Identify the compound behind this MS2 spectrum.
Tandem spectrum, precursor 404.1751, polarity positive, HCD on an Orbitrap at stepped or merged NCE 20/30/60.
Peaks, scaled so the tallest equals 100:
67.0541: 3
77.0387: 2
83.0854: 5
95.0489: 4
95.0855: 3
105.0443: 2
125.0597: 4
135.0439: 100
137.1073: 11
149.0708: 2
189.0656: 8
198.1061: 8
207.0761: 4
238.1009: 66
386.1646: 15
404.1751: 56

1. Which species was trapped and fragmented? [M+H]+
2. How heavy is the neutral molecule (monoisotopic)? 403.1678
3. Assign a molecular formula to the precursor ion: C19H26N5O3S+
4. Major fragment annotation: 386.1646 C19H24N5O2S+; 238.1009 C11H16N3OS+; 135.0439 C8H7O2+
5. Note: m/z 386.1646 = C19H24N5O2S+
6. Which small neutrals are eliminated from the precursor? H2O (water) to 386.1646
7. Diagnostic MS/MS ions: 135.0439 = methylenedioxybenzyl or methoxybenzoyl; 77.0387 = phenyl
8. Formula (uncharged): C19H25N5O3S
9. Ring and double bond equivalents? 10
10. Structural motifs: amide; methoxy; thioether; benzene ring
11. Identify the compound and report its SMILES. COc1ccc(C(=O)NNC(=O)CSc2nnc(C3CCCCC3)n2C)cc1
